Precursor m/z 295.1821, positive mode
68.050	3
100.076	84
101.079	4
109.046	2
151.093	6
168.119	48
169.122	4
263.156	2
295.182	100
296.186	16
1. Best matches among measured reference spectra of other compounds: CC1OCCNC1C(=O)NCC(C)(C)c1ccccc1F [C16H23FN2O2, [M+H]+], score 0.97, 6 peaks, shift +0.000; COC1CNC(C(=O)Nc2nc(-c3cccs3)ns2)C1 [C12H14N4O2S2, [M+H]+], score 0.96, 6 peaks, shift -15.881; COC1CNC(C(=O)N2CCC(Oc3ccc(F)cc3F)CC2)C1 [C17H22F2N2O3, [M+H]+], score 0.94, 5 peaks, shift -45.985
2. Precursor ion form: [M+H]+
3. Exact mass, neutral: 294.1744
4. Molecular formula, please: C16H23FN2O2
5. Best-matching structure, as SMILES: COC1CNC(C(=O)NCC(C)(C)c2ccccc2F)C1
6. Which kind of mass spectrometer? Bruker timsTOF Pro 2
7. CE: 20 eV
8. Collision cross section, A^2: 170.4
